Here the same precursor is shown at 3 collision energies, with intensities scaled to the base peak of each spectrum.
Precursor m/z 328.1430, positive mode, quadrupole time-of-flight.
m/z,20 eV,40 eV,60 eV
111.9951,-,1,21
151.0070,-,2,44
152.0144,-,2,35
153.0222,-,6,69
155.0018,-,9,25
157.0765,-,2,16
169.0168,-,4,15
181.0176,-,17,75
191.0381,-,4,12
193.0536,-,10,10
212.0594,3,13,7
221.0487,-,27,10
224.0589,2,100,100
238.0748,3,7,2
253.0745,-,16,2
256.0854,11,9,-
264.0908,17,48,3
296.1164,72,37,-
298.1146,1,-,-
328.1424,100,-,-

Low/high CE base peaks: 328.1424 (C15H23ClN3O3+) / 224.0589 (C10H11ClN3O+).
- By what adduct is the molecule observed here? [M+H]+
- Provide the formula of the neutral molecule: C15H22ClN3O3
- What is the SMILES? COC1CC(COC)N(c2ncc(C(=O)N(C)C)cc2Cl)C1
